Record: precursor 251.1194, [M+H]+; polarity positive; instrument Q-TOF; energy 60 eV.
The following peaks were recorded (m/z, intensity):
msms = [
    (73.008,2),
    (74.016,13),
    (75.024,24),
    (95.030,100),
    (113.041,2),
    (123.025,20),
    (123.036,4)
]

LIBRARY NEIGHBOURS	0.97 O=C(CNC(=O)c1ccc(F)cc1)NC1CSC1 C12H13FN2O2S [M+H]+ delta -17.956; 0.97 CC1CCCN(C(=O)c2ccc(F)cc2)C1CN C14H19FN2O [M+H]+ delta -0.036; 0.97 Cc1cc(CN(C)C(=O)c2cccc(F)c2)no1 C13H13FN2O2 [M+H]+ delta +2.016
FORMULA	C13H15FN2O2
PRECURSOR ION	C13H16FN2O2+
FRAGMENTS	123.025 C7H4FO+; 95.030 C6H4F+
SMILES	CC1CN(C(=O)c2ccc(F)cc2)CC1C(N)=O
